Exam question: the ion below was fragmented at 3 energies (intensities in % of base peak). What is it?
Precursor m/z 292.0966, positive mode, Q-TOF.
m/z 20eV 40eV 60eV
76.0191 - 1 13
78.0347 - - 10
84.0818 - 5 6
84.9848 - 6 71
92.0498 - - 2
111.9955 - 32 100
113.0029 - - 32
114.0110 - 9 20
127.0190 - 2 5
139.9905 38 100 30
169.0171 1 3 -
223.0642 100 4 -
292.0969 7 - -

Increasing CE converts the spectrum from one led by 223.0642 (C11H12ClN2O+) to one led by 111.9955 (C5H3ClN+).
1. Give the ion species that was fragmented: [M+H]+
2. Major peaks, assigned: 223.0642 C11H12ClN2O+, 139.9905 C6H3ClNO+, 114.0110 C5H5ClN+, 111.9955 C5H3ClN+, 78.0347 C5H4N+, 76.0191 C5H2N+
3. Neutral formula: C13H14ClN5O
4. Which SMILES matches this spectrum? O=C(c1ccncc1Cl)N1CCCC(n2ccnn2)C1
